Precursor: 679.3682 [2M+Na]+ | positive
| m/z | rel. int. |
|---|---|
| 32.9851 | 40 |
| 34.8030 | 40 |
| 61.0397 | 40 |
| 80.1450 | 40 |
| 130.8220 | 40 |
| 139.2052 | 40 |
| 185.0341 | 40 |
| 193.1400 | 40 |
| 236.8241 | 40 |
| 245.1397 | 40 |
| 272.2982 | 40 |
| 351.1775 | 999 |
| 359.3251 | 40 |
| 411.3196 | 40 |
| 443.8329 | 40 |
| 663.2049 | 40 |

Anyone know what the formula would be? C18H24N4O2. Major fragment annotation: 245.1397 C13H17N4O+. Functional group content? amide; methoxy; pyridine; pyrrolidine; pyrazole. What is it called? 3-[1-(1-ethyl-3,5-dimethyl-1H-pyrazole-4-carbonyl)pyrrolidin-3-yl]-2-methoxypyridine. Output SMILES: CCn1nc(C)c(C(=O)N2CCC(c3cccnc3OC)C2)c1C. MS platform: Bruker timsTOF Pro 2. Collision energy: 20 eV. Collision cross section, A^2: 274.1.
